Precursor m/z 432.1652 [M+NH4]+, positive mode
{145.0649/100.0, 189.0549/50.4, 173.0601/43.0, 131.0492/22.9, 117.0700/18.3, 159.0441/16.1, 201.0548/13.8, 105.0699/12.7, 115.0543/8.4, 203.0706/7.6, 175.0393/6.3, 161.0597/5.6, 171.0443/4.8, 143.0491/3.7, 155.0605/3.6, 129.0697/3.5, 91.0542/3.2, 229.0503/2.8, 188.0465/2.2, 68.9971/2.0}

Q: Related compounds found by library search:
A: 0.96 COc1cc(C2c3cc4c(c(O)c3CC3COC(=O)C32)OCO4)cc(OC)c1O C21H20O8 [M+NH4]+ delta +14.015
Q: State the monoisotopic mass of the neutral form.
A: 414.1315
Q: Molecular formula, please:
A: C22H22O8
Q: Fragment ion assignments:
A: 201.0548 C12H9O3+, 189.0549 C11H9O3+, 173.0601 C11H9O2+, 159.0441 C10H7O2+, 145.0649 C10H9O+, 131.0492 C9H7O+, 115.0543 C9H7+, 105.0699 C8H9+
Q: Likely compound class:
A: Lignan lactones
Q: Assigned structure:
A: COc1cc(C2c3cc4c(c(O)c3CC3COC(=O)C32)OCO4)cc(OC)c1OC
Q: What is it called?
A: beta-Peltatin
Q: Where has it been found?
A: Podophyllum peltatum, Sinopodophyllum hexandrum, Linum flavum and others
Q: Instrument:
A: Orbitrap ID-X
Q: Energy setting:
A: NCE 60
